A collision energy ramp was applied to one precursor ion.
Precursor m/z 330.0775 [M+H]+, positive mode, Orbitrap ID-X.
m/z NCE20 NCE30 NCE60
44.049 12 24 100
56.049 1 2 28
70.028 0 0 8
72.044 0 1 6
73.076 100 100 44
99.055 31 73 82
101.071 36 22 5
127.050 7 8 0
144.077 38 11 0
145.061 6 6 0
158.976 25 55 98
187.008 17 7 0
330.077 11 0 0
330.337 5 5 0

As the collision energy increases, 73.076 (C3H9N2+) gives way to 44.049 (C2H6N+) as the dominant ion.
1. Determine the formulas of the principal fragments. 187.008 C9H9Cl2+, 158.976 C7H5Cl2+, 144.077 C5H10N3O2+, 101.071 C4H9N2O+, 99.055 C4H7N2O+, 73.076 C3H9N2+, 56.049 C3H6N+, 44.049 C2H6N+
2. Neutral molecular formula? C14H17Cl2N3O2
3. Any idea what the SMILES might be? CC(Cc1ccc(Cl)cc1Cl)NC(=O)N1CCNC(=O)C1
4. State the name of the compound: N-[1-(2,4-dichlorophenyl)propan-2-yl]-3-oxopiperazine-1-carboxamide
